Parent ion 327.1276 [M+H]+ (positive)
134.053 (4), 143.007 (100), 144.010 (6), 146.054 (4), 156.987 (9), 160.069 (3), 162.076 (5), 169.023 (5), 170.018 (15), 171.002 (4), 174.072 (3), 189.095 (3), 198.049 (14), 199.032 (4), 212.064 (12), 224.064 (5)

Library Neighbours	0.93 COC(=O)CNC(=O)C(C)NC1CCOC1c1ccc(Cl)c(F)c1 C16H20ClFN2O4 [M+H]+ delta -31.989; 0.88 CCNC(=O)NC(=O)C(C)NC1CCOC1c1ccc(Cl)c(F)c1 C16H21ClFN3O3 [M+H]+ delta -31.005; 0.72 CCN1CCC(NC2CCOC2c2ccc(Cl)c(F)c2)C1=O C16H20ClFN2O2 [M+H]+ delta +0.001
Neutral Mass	326.1197
Formula	C16H20ClFN2O2
Precursor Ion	C16H21ClFN2O2+
Fragments	212.064 C11H12ClFN+; 198.049 C10H10ClFN+; 170.018 C8H6ClFN+; 156.987 C7H3ClFO+; 143.007 C7H5ClF+
Groups	amide; secondary amine; benzene ring; aryl fluoride; aryl chloride
Smiles	C=CCNC(=O)C(C)NC1CCOC1c1ccc(Cl)c(F)c1
Name	2-{[2-(4-chloro-3-fluorophenyl)oxolan-3-yl]amino}-N-(prop-2-en-1-yl)propanamide
Instrument	Bruker timsTOF Pro 2
Collision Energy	40 eV
